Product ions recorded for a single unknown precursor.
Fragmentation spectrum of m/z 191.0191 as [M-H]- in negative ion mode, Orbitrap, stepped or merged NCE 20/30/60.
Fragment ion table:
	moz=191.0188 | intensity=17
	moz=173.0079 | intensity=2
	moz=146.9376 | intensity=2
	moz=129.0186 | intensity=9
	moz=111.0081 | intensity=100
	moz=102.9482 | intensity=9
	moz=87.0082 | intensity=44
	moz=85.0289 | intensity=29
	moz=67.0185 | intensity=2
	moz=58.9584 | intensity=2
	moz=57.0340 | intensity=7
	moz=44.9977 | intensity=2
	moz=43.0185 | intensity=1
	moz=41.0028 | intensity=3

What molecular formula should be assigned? C6H8O7. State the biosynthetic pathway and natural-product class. Fatty acids / Fatty Acids and Conjugates. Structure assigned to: citric acid. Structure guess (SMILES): O=C(O)CC(O)(CC(=O)O)C(=O)O. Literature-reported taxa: Caenorhabditis elegans, Aronia melanocarpa, Vaccinium macrocarpon, among others.
